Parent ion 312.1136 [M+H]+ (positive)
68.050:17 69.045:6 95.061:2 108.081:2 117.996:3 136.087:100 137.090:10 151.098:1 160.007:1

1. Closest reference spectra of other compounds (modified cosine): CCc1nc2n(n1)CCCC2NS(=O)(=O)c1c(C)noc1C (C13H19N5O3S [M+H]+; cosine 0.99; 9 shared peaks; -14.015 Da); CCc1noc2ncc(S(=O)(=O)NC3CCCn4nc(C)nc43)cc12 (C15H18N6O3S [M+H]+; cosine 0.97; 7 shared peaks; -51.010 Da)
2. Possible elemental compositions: C14H18ClF4N (-0.2 ppm), C12H17N5O3S (+3.6 ppm), C9H15F2N5O5 (+7.1 ppm), C11H21NO7S (+7.9 ppm), C13H18N3O4P (+9.1 ppm); 41 CHNOPSFCl formulas within 10 ppm
3. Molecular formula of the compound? C12H17N5O3S
4. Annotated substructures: sulfonamide
5. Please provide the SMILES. c1(C)onc(C)c1S(=O)(=O)NC1CCCn2nc(C)nc21
6. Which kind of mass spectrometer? Bruker timsTOF Pro 2
7. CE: 40 eV
8. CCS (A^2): 168.8
